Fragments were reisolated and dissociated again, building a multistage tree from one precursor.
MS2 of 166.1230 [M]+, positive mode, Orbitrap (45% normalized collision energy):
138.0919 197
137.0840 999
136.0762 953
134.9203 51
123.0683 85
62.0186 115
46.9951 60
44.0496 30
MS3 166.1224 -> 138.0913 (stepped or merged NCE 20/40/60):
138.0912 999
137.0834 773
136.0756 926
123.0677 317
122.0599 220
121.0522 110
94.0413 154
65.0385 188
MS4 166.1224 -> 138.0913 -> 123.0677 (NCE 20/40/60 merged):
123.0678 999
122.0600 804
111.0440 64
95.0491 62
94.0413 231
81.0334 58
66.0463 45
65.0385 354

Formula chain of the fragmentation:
C10H16NO+ -(C2H4)-> C8H12NO+ -(CH3)-> C7H9NO+
formula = C10H16NO+
smiles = CC[N+](C)(C)c1cccc(O)c1
name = edrophonium
